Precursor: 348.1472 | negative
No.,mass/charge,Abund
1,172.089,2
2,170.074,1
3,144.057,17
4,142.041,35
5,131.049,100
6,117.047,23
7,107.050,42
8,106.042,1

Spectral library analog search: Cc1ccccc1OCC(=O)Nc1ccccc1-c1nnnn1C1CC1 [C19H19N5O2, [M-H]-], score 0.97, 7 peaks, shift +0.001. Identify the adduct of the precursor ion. [M-H]-. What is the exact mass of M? 349.1539. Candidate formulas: C12H24F4N3O2P (+0.7 ppm), C19H19N5O2 (+1.7 ppm), C18H23NO6 (+5.6 ppm), C14H17F2N9 (-8.7 ppm), C11H20FN7O5 (+10.0 ppm); 55 CHNOPSFCl formulas within 10 ppm. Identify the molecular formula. C19H19N5O2. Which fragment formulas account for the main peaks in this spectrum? 142.041 C8H4N3-, 131.049 C9H7O-, 107.050 C7H7O-. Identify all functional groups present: amide, benzene ring. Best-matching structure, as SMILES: Cc1ccc(OCC(=O)Nc2ccccc2-c2nnnn2C2CC2)cc1. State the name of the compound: N-[2-(1-cyclopropyl-1H-1,2,3,4-tetrazol-5-yl)phenyl]-2-(4-methylphenoxy)acetamide. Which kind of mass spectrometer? Bruker timsTOF Pro 2. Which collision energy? 60 eV. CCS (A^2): 181.6.
